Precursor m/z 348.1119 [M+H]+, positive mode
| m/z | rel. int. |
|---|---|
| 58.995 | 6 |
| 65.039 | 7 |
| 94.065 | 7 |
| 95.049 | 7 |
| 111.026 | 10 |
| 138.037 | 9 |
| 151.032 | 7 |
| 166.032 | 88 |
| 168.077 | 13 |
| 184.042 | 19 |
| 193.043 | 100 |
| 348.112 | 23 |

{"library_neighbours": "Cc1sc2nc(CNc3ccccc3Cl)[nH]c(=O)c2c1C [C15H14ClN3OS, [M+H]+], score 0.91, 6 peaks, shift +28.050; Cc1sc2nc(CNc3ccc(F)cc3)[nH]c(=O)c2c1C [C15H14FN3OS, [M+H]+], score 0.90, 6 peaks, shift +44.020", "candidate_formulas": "C12H21ClF3N3OS (+0.1 ppm), C12H15F2N5O5 (+1.4 ppm), C15H17N5O3S (-1.7 ppm), C14H22Cl2F3NO (+4.5 ppm); 37 CHNOPSFCl formulas within 5 ppm", "formula": "C15H17N5O3S", "precursor_ion": "C15H18N5O3S+", "fragments": "193.043 C9H9N2OS+; 168.077 C7H10N3O2+; 151.032 C7H7N2S+", "smiles": "Cc1sc2nc(CN3CCN4C(=O)NC(=O)C4C3)[nH]c(=O)c2c1C", "instrument": "Orbitrap ID-X, MSn scans merged into one pseudo-MS2", "collision_energy": "stepped or merged NCE 20/30/40/60"}
